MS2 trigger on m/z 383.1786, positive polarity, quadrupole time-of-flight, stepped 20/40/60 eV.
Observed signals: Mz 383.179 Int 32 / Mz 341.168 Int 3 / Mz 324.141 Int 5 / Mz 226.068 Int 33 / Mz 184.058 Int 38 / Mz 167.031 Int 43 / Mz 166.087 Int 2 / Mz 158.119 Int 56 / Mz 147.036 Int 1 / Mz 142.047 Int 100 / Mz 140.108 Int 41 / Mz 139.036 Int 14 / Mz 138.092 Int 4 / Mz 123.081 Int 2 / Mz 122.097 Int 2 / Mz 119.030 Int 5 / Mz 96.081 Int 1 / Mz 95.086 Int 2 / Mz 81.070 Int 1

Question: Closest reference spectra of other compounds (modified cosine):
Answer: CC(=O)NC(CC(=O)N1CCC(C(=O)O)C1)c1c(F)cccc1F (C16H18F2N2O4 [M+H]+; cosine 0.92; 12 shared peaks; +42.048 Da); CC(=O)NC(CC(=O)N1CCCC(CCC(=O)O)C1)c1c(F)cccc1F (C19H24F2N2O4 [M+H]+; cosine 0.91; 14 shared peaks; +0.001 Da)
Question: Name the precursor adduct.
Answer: [M+H]+
Question: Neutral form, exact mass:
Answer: 382.1704
Question: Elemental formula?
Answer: C19H24F2N2O4
Question: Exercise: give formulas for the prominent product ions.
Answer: 167.031 C9H5F2O+, 158.119 C8H16NO2+, 142.047 C7H6F2N+
Question: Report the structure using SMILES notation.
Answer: CC(=O)NC(CC(=O)N1CCCCC1CCC(=O)O)c1c(F)cccc1F
